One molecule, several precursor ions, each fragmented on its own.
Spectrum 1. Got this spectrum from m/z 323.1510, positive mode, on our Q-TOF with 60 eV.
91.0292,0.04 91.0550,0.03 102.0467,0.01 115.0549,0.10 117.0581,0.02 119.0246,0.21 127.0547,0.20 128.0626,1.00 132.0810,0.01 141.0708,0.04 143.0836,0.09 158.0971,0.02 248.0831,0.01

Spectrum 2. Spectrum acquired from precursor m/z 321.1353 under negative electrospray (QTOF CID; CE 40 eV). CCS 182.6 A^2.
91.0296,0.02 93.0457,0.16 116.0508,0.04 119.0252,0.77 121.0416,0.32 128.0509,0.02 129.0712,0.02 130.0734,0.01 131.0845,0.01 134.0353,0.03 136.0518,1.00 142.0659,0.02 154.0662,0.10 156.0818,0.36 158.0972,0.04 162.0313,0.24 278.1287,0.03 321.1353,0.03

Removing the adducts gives 322.1437 from 323.1510 as [M+H]+, 322.1426 from 321.1353 as [M-H]-.
From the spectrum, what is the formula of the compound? C18H18N4O2
Annotate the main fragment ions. from the [M-H]- precursor, 162.0313 C7H4N3O2-, 156.0818 C11H10N-, 136.0518 C6H6N3O-, 121.0416 C6H5N2O-, 119.0252 C6H3N2O-
Please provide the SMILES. c1cccc2c1CN(C(=O)Nc1ccc(C(N)=O)nc1)CC21CC1
